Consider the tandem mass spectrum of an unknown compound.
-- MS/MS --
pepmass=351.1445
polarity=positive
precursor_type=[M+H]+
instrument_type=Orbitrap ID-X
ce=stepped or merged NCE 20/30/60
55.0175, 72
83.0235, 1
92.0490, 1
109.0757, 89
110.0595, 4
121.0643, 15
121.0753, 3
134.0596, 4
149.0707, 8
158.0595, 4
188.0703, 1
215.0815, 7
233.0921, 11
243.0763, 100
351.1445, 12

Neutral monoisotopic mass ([M+H]+): 351.1445 - 1.0073 = 350.1372 Da
Entry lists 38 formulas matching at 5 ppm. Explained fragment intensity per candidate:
C16H22ClF3N2O -0.1 ppm, 99%
C19H18N4O3 -1.9 ppm, 100%
C10H20FN8O3P -2.2 ppm, 99%
C12H18N10OS -3.9 ppm, 100%
Tied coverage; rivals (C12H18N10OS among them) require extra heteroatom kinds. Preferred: C19H18N4O3, -1.9 ppm, RDBE 13.
Assigned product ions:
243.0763 C13H11N2O3+, loss of C6H8N2
215.0815 C12H11N2O2+, loss of C7H8N2O
149.0707 C8H9N2O+, loss of C11H10N2O2
134.0596 C8H8NO+, loss of C11H11N3O2
109.0757 C6H9N2+, loss of C13H10N2O3
Fragmentation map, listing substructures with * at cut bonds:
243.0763 *C(=O)Cn1cnc(-c2ccc(OC)cc2)cc1=O
215.0815 *Cn1cnc(-c2ccc(OC)cc2)cc1=O
149.0707 *CC(=O)Nc1cccc(C)n1
109.0757 *Nc1cccc(C)n1
Output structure COc1ccc(-c2cc(=O)n(CC(=O)Nc3cccc(C)n3)cn2)cc1, formula C19H18N4O3.
